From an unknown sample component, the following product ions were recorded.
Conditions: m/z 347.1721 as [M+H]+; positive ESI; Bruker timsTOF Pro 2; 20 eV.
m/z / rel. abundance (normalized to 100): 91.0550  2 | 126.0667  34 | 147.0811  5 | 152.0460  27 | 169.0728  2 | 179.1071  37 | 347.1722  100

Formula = C17H22N4O4
Smiles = n1cnc(OC)c(NC(=O)NC(COC)c2ccc(OCC)cc2)c1
